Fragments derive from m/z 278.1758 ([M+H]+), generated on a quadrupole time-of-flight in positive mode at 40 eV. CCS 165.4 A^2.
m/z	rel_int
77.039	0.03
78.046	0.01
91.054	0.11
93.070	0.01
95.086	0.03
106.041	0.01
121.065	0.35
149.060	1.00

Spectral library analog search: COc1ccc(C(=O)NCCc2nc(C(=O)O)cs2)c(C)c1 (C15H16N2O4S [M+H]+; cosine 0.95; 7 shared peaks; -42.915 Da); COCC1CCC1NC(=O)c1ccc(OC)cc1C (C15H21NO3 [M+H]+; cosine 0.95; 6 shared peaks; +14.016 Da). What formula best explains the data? C16H23NO3. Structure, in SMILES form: c1c(OC)ccc(C(=O)N2CCC(CO)CC2C)c1C. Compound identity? [(2S,4S)-1-(4-methoxy-2-methylbenzoyl)-2-methylpiperidin-4-yl]methanol.
